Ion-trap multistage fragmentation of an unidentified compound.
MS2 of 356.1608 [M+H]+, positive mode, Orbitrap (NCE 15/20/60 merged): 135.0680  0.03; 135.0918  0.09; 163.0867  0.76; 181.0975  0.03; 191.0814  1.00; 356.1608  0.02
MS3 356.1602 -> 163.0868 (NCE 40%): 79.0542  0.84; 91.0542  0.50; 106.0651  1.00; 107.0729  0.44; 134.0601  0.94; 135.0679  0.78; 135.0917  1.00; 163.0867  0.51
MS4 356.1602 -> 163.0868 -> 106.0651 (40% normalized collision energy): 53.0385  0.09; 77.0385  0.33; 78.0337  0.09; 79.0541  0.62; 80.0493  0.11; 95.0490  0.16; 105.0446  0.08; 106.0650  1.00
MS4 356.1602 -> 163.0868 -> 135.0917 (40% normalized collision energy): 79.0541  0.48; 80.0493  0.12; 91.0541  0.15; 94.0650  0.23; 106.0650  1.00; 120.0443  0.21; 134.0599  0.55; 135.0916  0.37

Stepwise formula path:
C19H22N3O4+ -(C10H11NO3)-> C9H11N2O+ -(C2H3NO)-> C7H8N+
C19H22N3O4+ -(C10H11NO3)-> C9H11N2O+ -(CO)-> C8H11N2+
Give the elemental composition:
C19H21N3O4
Report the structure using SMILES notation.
O=C(Cn1nc2c(cc1=O)CCCC2)NC(Cc1ccccc1)C(=O)O
